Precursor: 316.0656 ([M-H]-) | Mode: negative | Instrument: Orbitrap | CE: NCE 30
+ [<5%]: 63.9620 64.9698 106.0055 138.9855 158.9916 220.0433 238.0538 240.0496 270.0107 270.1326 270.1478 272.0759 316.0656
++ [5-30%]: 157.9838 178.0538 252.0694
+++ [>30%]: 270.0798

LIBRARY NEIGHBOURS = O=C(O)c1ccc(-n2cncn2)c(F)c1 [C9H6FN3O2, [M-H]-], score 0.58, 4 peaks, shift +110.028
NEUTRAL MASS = 317.0733
FORMULA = C13H16FNO5S
SMILES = COC1CCN(S(=O)(=O)c2ccc(C(=O)O)cc2F)CC1
